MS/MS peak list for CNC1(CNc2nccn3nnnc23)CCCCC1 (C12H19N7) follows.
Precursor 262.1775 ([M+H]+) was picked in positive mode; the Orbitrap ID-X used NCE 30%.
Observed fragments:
S [30-100%] | 112.1118
M [5-30%] | 84.0553 95.0852 109.0506 123.0663 203.1294
W [0-5%] | 67.0539 82.0397 93.0696 110.0962 111.0663 126.1275
